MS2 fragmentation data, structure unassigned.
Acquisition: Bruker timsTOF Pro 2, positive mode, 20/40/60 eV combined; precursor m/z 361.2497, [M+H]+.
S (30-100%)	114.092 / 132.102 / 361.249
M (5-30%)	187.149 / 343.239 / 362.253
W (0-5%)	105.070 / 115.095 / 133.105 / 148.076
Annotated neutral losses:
H2O (water) to 343.239
Molecular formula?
C21H32N2O3
What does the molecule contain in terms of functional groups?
alcohol; urea; benzene ring; morpholine
Molecular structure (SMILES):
C1CN(C(=O)NCCc2ccc(C3CCCCC3)cc2)CC(C(C)O)O1
